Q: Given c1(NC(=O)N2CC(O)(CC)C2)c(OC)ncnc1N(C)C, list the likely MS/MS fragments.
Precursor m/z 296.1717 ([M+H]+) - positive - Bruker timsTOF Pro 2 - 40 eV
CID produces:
[84.082, 5] [98.072, 8] [124.075, 3] [126.067, 2] [138.068, 3]
[151.038, 21] [151.062, 23] [152.046, 8] [152.070, 10] [165.078, 3]
[167.094, 14] [179.058, 6] [180.065, 86] [195.089, 100]
Collision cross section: 170.7
